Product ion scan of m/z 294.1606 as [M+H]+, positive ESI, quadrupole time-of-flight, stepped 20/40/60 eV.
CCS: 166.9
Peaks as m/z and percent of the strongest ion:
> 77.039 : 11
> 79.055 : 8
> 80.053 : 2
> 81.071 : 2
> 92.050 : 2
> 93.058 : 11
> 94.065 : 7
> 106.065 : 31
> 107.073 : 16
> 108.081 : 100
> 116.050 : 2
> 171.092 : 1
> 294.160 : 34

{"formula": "C18H19N3O", "smiles": "Cc1cncc(CN2CCOC(c3cccc(C#N)c3)C2)c1"}
